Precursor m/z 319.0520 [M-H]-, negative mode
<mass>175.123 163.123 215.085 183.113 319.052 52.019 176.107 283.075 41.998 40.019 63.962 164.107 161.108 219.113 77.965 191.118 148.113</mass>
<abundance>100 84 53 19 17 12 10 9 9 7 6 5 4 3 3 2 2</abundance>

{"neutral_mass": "320.0598", "formula": "C12H17ClN2O4S", "fragments": "283.075 C12H15N2O4S-; 176.107 C11H14NO-; 77.965 NO2S-; 63.962 O2S-; 52.019 C3H2N-; 41.998 CNO-; 40.019 C2H2N-", "neutral_losses": "ClH (hydrogen chloride) to 283.075", "diagnostic_ions": "41.998 = cyanate", "rdbe": "5", "smiles": "o1c(S(N)(=O)=O)cc(C(=O)N2CCCC(CC)C2)c1Cl", "instrument": "Orbitrap ID-X", "collision_energy": "NCE 30%"}
